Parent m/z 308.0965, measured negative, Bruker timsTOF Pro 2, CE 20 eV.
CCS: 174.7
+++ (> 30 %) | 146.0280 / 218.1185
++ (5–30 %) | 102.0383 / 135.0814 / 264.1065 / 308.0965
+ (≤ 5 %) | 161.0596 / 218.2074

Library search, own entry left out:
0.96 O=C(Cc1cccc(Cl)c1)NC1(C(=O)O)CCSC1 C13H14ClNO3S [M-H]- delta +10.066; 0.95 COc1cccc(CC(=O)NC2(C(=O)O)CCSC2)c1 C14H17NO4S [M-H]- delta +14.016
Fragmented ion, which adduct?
[M-H]-
What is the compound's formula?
C15H19NO4S
Which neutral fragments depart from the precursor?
CO2 (carbon dioxide) to 264.1065
Resolved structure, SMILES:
COc1cc(CC(=O)NC2(C(=O)O)CCSC2)ccc1C
